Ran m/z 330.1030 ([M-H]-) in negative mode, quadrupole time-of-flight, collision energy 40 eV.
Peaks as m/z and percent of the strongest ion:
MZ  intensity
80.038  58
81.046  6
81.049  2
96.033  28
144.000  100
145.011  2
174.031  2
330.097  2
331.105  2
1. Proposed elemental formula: C15H17N5O2S
2. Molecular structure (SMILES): Cc1[nH]ncc1S(=O)(=O)N(C)Cc1cnn(-c2ccccc2)c1
